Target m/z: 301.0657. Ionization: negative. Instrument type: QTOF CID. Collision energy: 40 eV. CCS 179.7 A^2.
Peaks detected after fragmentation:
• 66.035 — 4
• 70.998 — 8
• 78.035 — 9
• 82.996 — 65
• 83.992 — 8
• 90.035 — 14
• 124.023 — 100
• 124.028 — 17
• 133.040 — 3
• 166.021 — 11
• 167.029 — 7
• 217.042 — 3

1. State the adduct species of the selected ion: [M-H]-
2. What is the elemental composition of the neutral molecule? C15H14N2O3S
3. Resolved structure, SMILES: O=C(O)c1cccc(CNC(=O)c2csc(C3CC3)n2)c1
